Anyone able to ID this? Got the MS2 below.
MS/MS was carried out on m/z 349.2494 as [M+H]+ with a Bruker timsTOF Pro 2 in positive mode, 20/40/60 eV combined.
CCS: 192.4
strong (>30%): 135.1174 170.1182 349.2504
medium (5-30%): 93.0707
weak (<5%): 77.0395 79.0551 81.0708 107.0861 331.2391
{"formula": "C20H32N2O3", "groups": "carboxylic acid; amide; tertiary amine; piperidine", "smiles": "C1C2CC3CC1C(NC(=O)CN1CCCCC1CCC(=O)O)C(C2)C3"}
